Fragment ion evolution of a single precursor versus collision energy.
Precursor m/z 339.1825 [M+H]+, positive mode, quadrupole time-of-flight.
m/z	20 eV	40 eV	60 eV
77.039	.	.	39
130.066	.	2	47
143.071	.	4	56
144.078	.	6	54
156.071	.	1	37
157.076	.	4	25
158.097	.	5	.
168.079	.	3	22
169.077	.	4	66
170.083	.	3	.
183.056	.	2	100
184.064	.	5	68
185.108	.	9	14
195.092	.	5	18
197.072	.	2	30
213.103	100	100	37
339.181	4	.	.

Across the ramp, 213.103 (C13H13N2O+) is the base peak at the low end and 183.056 (C11H7N2O+) at the high end.
- Write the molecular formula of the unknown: C19H22N4O2
- 2D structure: CCCc1c(C(=O)NCc2nc(C)c(C)o2)cnn1-c1ccccc1
